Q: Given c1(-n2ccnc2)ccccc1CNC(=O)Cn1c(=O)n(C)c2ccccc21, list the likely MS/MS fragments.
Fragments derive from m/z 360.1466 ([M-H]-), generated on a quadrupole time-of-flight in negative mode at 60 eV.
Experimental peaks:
big peaks, >30%	132.032, 147.056 [C8H7N2O-]
mid-size peaks, 5-30%	92.051, 131.062 [C8H7N2-]
small peaks, <5%	143.061 [C9H7N2-]
Ion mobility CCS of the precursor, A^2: 198.3
